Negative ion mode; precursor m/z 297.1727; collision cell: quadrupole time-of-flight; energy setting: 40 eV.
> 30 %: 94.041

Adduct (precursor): [M-H]-
Candidate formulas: C17H22N4O (+2.1 ppm), C9H26N6O3S (+4.2 ppm), C16H26O5 (+6.5 ppm), C11H27ClN4O3 (+9.4 ppm); 17 CHNOPSFCl formulas within 10 ppm
Chemical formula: C17H22N4O
Inferred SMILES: c1c(C)cccc1C1(C(=O)NC(C)c2nc[nH]n2)CCCC1
